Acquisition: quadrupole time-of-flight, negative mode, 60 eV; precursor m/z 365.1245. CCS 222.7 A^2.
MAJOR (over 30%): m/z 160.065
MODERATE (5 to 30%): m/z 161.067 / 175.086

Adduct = [M-H]-
Neutral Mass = 366.1328
Formula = C19H18N4O4
Groups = amide, lactam, benzene ring, furan
Smiles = c1(-c2ccco2)noc(CCC(=O)Nc2ccc3c(c2)CCC(=O)N3C)n1
